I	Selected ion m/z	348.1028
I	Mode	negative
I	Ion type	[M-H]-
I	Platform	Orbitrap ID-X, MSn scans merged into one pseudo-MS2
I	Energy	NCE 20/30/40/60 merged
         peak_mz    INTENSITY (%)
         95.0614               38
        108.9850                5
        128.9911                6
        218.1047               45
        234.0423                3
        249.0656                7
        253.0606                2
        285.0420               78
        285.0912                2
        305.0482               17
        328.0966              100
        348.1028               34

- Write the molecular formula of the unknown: C16H17ClFN5O
- Major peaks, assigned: 328.0966 C16H15ClN5O-; 305.0482 C13H9ClFN5O-; 285.0420 C13H8ClN5O-; 249.0656 C13H7N5O-; 218.1047 C10H12N5O-
- What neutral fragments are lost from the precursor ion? FH (hydrogen fluoride) to 328.0966
- Top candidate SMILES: CC(C)C(Nc1nc2c(cnn2C)c(=O)[nH]1)c1ccc(Cl)cc1F
